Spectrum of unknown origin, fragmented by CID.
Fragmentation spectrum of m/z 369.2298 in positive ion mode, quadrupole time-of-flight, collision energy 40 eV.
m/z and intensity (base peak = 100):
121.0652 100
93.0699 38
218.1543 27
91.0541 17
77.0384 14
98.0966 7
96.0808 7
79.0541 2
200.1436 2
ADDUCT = [M+H]+
FORMULA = C21H28N4O2
SMILES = CC(=O)N(Cc1cncnc1)C1CCCN(Cc2ccc(CO)cc2)CC1
